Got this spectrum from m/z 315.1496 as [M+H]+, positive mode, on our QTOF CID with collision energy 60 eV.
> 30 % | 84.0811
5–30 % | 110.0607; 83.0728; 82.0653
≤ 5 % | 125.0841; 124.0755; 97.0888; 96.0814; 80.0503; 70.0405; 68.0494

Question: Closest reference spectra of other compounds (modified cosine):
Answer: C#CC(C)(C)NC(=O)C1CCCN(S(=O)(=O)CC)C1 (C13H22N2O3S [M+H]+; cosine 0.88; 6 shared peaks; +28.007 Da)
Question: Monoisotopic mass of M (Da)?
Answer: 314.1413
Question: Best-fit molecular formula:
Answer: C13H22N4O3S
Question: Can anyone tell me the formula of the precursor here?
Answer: C13H23N4O3S+
Question: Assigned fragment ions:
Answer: 110.0607 C6H8NO+, 84.0811 C5H10N+, 83.0728 C5H9N+, 82.0653 C5H8N+, 68.0494 C4H6N+
Question: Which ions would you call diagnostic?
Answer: 84.0811 = tetrahydropyridinium (piperidine type)
Question: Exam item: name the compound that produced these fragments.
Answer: 2-(2-methylpropanesulfonyl)-1-[3-(1H-1,2,4-triazol-1-yl)piperidin-1-yl]ethan-1-one
Question: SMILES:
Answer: CC(C)CS(=O)(=O)CC(=O)N1CCCC(n2cncn2)C1
